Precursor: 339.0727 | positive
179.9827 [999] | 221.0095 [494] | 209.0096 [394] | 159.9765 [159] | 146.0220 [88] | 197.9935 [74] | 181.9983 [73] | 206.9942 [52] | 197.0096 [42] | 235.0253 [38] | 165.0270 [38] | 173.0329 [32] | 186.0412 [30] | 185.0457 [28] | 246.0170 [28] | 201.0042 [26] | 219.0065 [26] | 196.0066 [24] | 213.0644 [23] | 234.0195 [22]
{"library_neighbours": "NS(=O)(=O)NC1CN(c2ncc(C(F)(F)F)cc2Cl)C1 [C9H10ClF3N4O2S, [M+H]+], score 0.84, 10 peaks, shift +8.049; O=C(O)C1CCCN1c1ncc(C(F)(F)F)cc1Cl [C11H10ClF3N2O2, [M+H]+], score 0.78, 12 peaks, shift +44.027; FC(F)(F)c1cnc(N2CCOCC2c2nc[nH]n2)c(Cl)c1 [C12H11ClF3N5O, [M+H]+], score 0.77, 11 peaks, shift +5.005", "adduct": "[M+H]+", "candidate_formulas": "C10H16Cl2N6O3 (-2.0 ppm), C13H14ClF3N2O3 (+2.7 ppm), C17H17ClFO2P (+4.6 ppm), C21H16Cl2 (+7.4 ppm); 111 CHNOPSFCl formulas within 10 ppm", "formula": "C13H14ClF3N2O3", "smiles": "COC(=O)C1CN(c2ncc(C(F)(F)F)cc2Cl)CC(C)O1", "name": "methyl (6R)-4-[3-chloro-5-(trifluoromethyl)pyridin-2-yl]-6-methylmorpholine-2-carboxylate", "instrument": "Bruker timsTOF Pro 2", "collision_energy": "60 eV", "ccs": "166.9"}
